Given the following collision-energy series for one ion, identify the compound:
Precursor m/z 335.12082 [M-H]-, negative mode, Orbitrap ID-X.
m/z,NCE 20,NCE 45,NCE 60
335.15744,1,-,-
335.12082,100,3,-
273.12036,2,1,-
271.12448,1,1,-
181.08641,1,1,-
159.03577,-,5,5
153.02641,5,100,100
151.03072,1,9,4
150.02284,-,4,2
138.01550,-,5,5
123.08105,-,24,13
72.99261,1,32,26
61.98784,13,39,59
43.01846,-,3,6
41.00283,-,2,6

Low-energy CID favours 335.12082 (C17H17F2N2O3-), whereas high-energy CID favours 153.02641 (C7H3F2N2-).
- List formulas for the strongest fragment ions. 153.02641 C7H3F2N2-; 123.08105 C8H11O-; 72.99261 C2HO3-
- Neutral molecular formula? C17H18F2N2O3
- What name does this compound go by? (2R,5S)-5-[1-(4-cyano-2,6-difluorophenyl)piperidin-4-yl]oxolane-2-carboxylic acid
- Translate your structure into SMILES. N#Cc1cc(F)c(N2CCC(C3CCC(C(=O)O)O3)CC2)c(F)c1
